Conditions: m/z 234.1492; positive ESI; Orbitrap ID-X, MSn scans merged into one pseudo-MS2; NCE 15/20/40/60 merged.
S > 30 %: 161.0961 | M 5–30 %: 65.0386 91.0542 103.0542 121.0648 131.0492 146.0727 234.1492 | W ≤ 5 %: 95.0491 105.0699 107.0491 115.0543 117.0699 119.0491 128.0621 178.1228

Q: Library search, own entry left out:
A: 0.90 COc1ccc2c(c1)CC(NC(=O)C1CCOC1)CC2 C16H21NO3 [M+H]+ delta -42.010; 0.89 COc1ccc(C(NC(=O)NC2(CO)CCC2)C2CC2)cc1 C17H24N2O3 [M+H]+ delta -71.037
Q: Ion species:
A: [M+H]+
Q: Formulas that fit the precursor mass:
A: C7H19N7S (-1.5 ppm), C14H19NO2 (+1.5 ppm), C11H20FNO3 (-3.4 ppm)
Q: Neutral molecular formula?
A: C14H19NO2
Q: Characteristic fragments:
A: 91.0542 = benzyl/tropylium
Q: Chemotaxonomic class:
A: Benzenoids > Tetralins
Q: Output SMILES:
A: C1c2c(cccc2OC)CCC1NC(=O)CC
Q: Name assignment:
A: 8-M-PDOT
